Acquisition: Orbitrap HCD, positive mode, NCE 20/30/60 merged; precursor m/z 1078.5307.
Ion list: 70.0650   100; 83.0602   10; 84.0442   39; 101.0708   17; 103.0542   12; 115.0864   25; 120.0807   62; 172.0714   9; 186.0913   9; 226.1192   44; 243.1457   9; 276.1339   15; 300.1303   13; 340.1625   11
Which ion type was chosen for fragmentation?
[M+H]+
Which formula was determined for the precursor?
C50H72N13O14+
Which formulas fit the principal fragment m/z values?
276.1339 C14H18N3O3+, 120.0807 C8H10N+, 103.0542 C8H7+, 70.0650 C4H8N+
Fragment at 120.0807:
C8H10N+
What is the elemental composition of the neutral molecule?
C50H71N13O14
Compound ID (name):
Nucleoprotein (396-404)
SMILES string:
CCC(C)C(NC(=O)C(Cc1ccccc1)NC(=O)C(CCC(N)=O)NC(=O)CNC(=O)C(CC(N)=O)NC(=O)C(CCC(N)=O)NC(=O)C1CCCN1C(=O)C(CCC(N)=O)NC(=O)C(N)Cc1ccccc1)C(=O)O
